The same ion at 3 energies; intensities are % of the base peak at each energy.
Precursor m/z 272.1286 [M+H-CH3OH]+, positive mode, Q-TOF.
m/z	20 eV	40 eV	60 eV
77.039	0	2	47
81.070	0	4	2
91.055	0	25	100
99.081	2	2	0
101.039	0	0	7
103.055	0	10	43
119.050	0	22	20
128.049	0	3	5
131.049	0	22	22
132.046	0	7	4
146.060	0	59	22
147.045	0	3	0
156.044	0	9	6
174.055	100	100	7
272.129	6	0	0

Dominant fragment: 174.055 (C10H8NO2+) at low energy, 91.055 (C7H7+) at high energy.
fragments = 174.055 C10H8NO2+; 146.060 C9H8NO+; 131.049 C9H7O+; 119.050 C8H7O+; 103.055 C8H7+; 91.055 C7H7+; 77.039 C6H5+
formula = C17H21NO4
smiles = COCc1c(C(=O)NC2(C)CCOCC2)oc2ccccc12
